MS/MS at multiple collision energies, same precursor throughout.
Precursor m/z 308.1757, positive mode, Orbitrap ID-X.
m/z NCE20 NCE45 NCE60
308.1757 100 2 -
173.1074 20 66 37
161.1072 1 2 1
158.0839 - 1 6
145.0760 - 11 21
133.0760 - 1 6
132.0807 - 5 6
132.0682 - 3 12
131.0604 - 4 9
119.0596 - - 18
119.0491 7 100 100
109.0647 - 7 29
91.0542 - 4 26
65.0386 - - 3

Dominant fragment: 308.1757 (C19H22N3O+) at low energy, 119.0491 (C8H7O+) at high energy.
ADDUCT	[M+H]+
FORMULA	C19H21N3O
SMILES	CCCn1c(CNC(=O)c2cccc(C)c2)nc2ccccc21
